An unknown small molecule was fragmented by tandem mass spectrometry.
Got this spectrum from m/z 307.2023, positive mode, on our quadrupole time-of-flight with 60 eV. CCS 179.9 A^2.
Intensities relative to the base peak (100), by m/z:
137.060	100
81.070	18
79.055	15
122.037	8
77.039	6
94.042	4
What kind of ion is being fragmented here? [M+H]+. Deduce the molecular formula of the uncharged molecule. C17H26N2O3. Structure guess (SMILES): CCc1oc(C(=O)N2CCN(CC3CCOC3)CC2)cc1C.
